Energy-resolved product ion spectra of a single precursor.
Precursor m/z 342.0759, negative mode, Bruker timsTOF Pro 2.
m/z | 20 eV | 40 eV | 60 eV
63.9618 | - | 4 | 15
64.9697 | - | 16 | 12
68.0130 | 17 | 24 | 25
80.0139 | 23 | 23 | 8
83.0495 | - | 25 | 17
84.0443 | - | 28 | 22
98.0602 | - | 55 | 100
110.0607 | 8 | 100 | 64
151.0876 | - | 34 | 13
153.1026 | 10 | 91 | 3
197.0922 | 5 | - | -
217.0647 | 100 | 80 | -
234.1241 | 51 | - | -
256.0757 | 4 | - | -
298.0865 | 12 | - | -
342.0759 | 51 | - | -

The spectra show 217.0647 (C8H13N2O3S-) as the strongest signal at low energy, with 98.0602 (C5H8NO-) taking its place at high energy.
Adduct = [M-H]-
Formula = C13H17N3O6S
Smiles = O=C(O)C1(C(=O)N2CCN(S(=O)(=O)Cc3ccon3)CC2)CC1
Name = 1-{4-[(1,2-oxazol-3-yl)methanesulfonyl]piperazine-1-carbonyl}cyclopropane-1-carboxylic acid
